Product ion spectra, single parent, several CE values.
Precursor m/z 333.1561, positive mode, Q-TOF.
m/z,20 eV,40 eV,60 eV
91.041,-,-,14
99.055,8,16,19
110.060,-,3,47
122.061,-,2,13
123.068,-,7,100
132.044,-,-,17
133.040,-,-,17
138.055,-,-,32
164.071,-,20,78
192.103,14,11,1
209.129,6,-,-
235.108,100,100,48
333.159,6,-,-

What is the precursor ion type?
[M+H]+
What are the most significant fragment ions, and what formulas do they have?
235.108 C12H15N2O3+, 192.103 C11H14NO2+, 164.071 C9H10NO2+, 138.055 C7H8NO2+, 132.044 C8H6NO+, 122.061 C7H8NO+, 110.060 C6H8NO+, 99.055 C4H7N2O+
Molecular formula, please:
C16H20N4O4
Molecule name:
1-[(2R,3S)-2-(2-methoxypyridin-4-yl)oxan-3-yl]-3-(5-methyl-1,2-oxazol-3-yl)urea
2D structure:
COc1cc(C2OCCCC2NC(=O)Nc2cc(C)on2)ccn1
